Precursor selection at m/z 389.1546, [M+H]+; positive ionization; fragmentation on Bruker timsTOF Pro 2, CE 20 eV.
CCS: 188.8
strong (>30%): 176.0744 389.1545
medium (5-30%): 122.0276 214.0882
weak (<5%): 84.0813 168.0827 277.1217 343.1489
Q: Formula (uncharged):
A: C17H25FN2O5S
Q: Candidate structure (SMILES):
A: CCS(=O)(=O)N1CCC(N(CCOc2ccccc2F)CC(=O)O)CC1
